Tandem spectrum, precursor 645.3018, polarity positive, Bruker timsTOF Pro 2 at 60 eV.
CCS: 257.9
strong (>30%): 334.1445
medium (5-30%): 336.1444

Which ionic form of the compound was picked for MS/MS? [2M+Na]+
Mass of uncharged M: 311.1555
Identify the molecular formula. C16H25NO3S
Hydrogen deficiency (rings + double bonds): 5
